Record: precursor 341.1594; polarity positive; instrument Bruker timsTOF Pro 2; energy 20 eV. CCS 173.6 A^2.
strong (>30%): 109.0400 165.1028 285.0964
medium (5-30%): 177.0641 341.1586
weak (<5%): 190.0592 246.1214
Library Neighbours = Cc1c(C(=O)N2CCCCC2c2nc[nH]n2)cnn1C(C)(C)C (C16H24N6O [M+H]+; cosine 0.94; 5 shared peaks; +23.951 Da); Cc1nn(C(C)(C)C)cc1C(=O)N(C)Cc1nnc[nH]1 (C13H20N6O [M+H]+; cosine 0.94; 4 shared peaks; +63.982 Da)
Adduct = [M+H]+
Candidate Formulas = C11H25FN6OS2 (+1.7 ppm), C16H19F3N4O (+3.0 ppm), C10H21F5N4O3 (-3.7 ppm); 49 CHNOPSFCl formulas within 10 ppm
Formula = C16H19F3N4O
Name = 1-tert-butyl-5-methyl-N-(pyridin-2-yl)-N-(2,2,2-trifluoroethyl)-1H-pyrazole-3-carboxamide
Smiles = Cc1cc(C(=O)N(CC(F)(F)F)c2ccccn2)nn1C(C)(C)C
